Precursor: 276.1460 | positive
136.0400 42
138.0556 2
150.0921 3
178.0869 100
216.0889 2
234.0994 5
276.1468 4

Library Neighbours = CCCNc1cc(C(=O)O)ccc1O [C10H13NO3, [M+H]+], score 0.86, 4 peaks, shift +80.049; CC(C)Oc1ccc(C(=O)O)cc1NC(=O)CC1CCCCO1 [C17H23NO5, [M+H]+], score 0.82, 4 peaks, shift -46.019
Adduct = [M+H]+
Candidate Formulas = C13H17N5O2 (+1.8 ppm), C10H21ClF3N3 (+4.0 ppm), C8H18ClN9 (+4.9 ppm), C7H19F2N5O4 (-6.5 ppm); 11 CHNOPSFCl formulas within 10 ppm
Formula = C13H17N5O2
Neutral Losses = C3H6 (propene) to 234.0994
Smiles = CCCOc1nc(C)ccc1C(=O)NCc1nnc[nH]1
Name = 6-methyl-2-propoxy-N-[(4H-1,2,4-triazol-3-yl)methyl]pyridine-3-carboxamide
Instrument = Bruker timsTOF Pro 2
Collision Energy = 20 eV
Ccs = 166.2
